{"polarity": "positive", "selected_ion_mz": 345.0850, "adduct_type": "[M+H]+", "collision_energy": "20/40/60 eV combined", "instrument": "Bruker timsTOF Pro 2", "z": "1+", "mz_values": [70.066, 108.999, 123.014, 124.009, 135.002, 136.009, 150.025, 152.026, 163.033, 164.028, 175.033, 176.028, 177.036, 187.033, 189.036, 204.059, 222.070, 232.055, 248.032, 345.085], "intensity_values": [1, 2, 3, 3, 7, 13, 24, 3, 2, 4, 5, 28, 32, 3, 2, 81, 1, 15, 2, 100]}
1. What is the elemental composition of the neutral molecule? C16H16N4OS2
2. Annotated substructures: amide, aniline nitrogen, pyrrolidine, thiophene, pyrimidine
3. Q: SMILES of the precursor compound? Cc1cc(NC(=O)C2CCCN2c2ncnc3sccc23)cs1
